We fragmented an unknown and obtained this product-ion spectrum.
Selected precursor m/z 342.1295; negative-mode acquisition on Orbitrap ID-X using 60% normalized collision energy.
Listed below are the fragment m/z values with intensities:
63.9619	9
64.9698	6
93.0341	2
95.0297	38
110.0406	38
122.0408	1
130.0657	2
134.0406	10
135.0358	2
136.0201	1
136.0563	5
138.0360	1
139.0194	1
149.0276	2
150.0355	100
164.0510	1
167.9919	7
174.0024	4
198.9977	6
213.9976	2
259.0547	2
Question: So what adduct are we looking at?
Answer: [M-H]-
Question: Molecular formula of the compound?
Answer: C15H22FN3O3S
Question: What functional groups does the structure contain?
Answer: amide; aniline nitrogen; sulfonamide; benzene ring; aryl fluoride
Question: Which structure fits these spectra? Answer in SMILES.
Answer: CC1CC(NS(=O)(=O)c2cc(F)ccc2NCC(=O)N(C)C)C1
